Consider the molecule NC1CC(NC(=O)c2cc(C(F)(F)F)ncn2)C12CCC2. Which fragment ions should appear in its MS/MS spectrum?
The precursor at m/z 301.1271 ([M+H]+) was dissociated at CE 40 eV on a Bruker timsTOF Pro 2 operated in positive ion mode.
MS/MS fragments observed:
147.017; 1000 "C5H2F3N2+" | 91.055; 643 | 77.040; 581 | 93.071; 411 | 266.090; 320 "C13H11F3N3+" | 175.012; 184 "C6H2F3N2O+" | 127.012; 111 | 204.039; 94 "C7H5F3N3O+" | 136.076; 89 "C8H10NO+" | 230.055; 82 "C9H7F3N3O+" | 109.090; 73 | 239.079; 68 | 108.082; 60 | 174.028; 56 "C6H3F3N3+" | 94.065; 47 "C6H8N+" | 251.067; 44 "C12H8F3N3+"
Collision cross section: 171.0
